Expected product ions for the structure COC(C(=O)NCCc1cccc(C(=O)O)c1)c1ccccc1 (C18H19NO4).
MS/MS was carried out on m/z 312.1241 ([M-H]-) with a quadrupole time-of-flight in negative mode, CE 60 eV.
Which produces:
116.0501	63	C8H6N-
132.0466	100	C8H6NO-
133.0629	30
Ion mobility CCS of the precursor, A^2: 190.6
